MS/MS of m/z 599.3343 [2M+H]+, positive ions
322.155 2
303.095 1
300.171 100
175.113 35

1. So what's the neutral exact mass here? 299.1634
2. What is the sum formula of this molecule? C17H21N3O2
3. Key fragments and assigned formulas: 300.171 C17H22N3O2+, 175.113 C12H15O+
4. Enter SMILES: COc1ccc(C2(C(=O)NCc3cc[nH]n3)CCCC2)cc1
5. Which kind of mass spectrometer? Bruker timsTOF Pro 2
6. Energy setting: 20/40 eV combined
7. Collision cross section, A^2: 245.1
